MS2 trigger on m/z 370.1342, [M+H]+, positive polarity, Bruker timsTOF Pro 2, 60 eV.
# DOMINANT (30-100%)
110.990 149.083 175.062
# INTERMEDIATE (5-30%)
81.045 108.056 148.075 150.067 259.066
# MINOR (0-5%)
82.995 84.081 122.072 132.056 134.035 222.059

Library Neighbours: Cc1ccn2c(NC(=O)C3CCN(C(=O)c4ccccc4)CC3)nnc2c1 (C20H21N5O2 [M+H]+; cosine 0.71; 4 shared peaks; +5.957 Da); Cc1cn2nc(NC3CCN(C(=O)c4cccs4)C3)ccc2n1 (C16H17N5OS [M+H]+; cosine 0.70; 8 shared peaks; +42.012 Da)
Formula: C18H19N5O2S
Fragments: 222.059 C11H12NO2S+, 175.062 C8H7N4O+, 149.083 C7H9N4+, 110.990 C5H3OS+
Diagnostic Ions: 84.081 = tetrahydropyridinium (piperidine type)
Smiles: c1ccc(C(=O)N2CCCCC2C(=O)Nc2ccc3nc(C)nn3c2)s1
